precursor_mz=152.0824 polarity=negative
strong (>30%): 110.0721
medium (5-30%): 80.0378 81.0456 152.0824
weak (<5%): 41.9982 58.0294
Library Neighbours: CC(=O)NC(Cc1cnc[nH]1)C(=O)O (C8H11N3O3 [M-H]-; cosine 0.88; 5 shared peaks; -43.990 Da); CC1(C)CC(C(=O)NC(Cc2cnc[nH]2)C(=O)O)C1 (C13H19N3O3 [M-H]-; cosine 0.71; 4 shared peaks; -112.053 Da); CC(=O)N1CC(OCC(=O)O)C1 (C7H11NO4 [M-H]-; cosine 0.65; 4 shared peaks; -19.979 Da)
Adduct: [M-H]-
Formula: C7H11N3O
Name: N-Acetylhistamine
Smiles: C(Cc1cnc[nH]1)NC(C)=O
Reported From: Spinacia oleracea, Caenorhabditis elegans
Instrument: Orbitrap ID-X, MSn scans merged into one pseudo-MS2
Collision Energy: stepped or merged NCE 20/30/40/60
